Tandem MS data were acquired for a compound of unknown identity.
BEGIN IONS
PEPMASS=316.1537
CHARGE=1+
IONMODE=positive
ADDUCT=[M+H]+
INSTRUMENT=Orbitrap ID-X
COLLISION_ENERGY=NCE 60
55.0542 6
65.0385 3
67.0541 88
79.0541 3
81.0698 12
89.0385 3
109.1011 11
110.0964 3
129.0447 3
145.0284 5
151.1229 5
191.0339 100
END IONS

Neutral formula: C18H21NO4. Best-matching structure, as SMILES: O=C(NCC1(O)CCCCCC1)c1cc2ccccc2oc1=O.
